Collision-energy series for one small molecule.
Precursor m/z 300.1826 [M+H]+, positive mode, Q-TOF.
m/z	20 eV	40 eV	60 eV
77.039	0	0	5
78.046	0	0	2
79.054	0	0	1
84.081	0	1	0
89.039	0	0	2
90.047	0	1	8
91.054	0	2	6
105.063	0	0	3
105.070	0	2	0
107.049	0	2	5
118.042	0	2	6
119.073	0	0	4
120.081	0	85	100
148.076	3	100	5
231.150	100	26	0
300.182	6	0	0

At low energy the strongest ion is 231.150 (C14H19N2O+), but at high energy 120.081 (C8H10N+) outgrows it.
{"formula": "C16H21N5O", "name": "N-methyl-4-{[2-(1H-1,2,4-triazol-3-yl)piperidin-1-yl]methyl}benzamide", "smiles": "CNC(=O)c1ccc(CN2CCCCC2c2nc[nH]n2)cc1"}
